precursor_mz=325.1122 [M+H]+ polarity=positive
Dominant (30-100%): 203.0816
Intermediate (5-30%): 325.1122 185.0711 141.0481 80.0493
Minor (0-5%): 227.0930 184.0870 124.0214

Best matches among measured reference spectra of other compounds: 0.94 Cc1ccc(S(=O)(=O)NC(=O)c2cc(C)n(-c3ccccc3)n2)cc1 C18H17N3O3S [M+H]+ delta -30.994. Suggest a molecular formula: C17H16N4OS. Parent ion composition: C17H17N4OS+. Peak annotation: 185.0711 C11H9N2O+, 141.0481 C6H9N2S+, 124.0214 C6H6NS+. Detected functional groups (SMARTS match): amide; benzene ring; thiophene; pyrazole. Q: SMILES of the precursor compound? Cc1ccc(-c2cc(C(=O)NN=Cc3sccc3C)[nH]n2)cc1. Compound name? 3-(4-methylphenyl)-N'-[(3-methyl-2-thienyl)methylene]-1H-pyrazole-5-carbohydrazide. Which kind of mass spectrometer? Orbitrap ID-X. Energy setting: NCE 30.
